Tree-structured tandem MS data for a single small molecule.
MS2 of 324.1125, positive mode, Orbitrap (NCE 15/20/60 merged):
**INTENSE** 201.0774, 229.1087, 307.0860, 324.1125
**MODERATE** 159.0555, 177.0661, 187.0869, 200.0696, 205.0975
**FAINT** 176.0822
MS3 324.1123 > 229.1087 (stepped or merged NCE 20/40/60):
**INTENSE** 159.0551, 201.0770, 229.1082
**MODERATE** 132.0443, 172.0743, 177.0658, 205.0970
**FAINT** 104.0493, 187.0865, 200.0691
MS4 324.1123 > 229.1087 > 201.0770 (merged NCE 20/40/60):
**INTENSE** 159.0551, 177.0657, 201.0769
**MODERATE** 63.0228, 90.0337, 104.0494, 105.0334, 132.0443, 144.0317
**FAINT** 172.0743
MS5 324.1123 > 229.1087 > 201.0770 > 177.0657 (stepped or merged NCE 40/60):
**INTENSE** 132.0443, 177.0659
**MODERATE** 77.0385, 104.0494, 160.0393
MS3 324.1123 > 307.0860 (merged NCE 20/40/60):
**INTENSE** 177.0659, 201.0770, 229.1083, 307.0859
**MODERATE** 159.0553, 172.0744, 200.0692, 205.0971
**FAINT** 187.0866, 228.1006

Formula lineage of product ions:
C13H18N5O3S+ -(CH5NO2S)-> C12H13N4O+ -(C2H4)-> C10H9N4O+
C13H18N5O3S+ -(H3N)-> C13H15N4O3S+
1. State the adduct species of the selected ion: [M+H]+
2. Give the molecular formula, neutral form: C13H17N5O3S
3. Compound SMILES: CCOc1ccc2nc(NC(N)=NS(C)(=O)=O)nc(C)c2c1
